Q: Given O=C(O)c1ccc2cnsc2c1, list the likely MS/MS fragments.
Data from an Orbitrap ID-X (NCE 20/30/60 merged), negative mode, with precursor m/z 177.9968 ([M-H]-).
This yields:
peak_list = {134.0065: (100, "C7H4NS-"), 177.9966: (12, "C8H4NO2S-"), 131.9909: (11, "C7H2NS-"), 106.9956: 7, 100.0188: 3, 56.9799: 3, 57.9752: 3, 80.9799: 3}
